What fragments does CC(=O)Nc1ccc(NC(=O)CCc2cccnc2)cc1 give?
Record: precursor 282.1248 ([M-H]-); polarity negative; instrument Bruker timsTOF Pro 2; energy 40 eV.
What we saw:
BEGIN PEAKS
[93.047,4]
[104.038,7]
[106.055,13]
[133.042,11]
[149.072,100]
[175.049,13]
[189.073,3]
END PEAKS
Collision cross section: 174.4
